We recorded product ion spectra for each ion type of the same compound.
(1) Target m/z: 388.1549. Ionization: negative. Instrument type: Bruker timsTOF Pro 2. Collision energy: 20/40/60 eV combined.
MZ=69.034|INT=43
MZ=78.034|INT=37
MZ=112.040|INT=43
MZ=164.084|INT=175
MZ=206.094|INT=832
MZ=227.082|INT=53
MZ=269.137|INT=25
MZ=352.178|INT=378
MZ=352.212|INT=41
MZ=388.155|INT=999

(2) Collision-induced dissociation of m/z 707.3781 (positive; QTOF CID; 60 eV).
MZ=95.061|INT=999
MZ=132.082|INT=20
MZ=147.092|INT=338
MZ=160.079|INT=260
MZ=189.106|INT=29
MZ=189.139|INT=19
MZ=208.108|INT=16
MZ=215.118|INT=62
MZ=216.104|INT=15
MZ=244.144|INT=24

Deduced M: 353.1855 from 388.1549 as [M+Cl]-; 353.1854 from 707.3781 as [2M+H]+.
1. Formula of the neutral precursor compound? C19H23N5O2
2. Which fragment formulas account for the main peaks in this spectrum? from the [M+Cl]- precursor, 352.178 C19H22N5O2-, 227.082 C13H11N2O2-, 206.094 C10H12N3O2-, 78.034 C5H4N-, 69.034 C4H5O-
3. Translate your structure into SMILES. Cn1cc(CNC(=O)C2CCC(=O)N(C3CC3)C2c2ccncc2)cn1
